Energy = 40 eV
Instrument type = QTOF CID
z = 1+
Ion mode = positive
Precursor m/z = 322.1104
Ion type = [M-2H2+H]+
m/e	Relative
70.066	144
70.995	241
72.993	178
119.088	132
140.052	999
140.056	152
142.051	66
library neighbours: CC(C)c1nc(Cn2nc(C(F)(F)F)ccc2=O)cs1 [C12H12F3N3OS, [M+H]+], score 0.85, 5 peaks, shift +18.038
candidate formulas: C11H24ClN5O2S (+1.5 ppm), C17H16FN5O (+1.6 ppm), C13H22ClF2N3O2 (-7.5 ppm); 40 CHNOPSFCl formulas within 10 ppm
formula: C17H16FN5O
fragments: 140.052 C7H7FNO+
smiles: CCc1ccc(C(=O)Nc2cc(-n3nnnc3C)ccc2F)cc1
name: 4-ethyl-N-[2-fluoro-5-(5-methyl-1H-1,2,3,4-tetrazol-1-yl)phenyl]benzamide
